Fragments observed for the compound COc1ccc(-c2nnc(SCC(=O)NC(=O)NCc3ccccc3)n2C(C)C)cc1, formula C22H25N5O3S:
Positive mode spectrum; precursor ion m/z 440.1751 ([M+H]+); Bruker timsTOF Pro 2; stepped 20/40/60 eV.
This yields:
133.0528|16
134.0607|33
135.0447|9
161.0715|10
189.0667|6
206.0391|10
207.0459|5
220.0548|48
248.0496|33
291.0555|33
333.1028|100
335.1004|8
